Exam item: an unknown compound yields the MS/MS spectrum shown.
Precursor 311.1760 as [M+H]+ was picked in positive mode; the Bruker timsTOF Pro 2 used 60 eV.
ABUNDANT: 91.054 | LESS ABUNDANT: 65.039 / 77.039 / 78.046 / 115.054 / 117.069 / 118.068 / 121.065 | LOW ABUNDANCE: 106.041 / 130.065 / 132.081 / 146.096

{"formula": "C19H22N2O2", "smiles": "COc1cccc(CNC(=O)CNC2(c3ccccc3)CC2)c1", "name": "N-[(3-methoxyphenyl)methyl]-2-[(1-phenylcyclopropyl)amino]acetamide"}
